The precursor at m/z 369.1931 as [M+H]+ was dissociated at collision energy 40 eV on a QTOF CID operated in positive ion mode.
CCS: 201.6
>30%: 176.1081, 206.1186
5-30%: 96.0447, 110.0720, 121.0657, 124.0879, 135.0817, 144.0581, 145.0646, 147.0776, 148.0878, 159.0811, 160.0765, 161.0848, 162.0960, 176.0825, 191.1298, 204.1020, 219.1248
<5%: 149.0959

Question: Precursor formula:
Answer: C20H25N4O3+
Question: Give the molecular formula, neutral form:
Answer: C20H24N4O3
Question: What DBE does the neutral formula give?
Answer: 11
Question: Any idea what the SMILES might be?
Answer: COc1cccc(C2CN(Cc3cc(-c4cnn(C)c4C)no3)CCO2)c1
